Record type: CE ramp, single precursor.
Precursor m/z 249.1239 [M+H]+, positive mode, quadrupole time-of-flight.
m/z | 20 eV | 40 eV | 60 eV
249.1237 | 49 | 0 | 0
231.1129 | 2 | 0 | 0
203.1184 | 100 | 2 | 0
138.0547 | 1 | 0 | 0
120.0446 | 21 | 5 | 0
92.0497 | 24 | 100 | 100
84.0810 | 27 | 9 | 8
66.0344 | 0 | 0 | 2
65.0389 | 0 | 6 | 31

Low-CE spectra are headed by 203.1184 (C12H15N2O+); high-CE spectra are headed by 92.0497 (C6H6N+).
{"fragments": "203.1184 C12H15N2O+; 120.0446 C7H6NO+; 92.0497 C6H6N+; 84.0810 C5H10N+; 65.0389 C5H5+", "formula": "C13H16N2O3", "name": "1-(6-methylpyridine-2-carbonyl)piperidine-2-carboxylic acid", "smiles": "Cc1cccc(C(=O)N2CCCCC2C(=O)O)n1"}
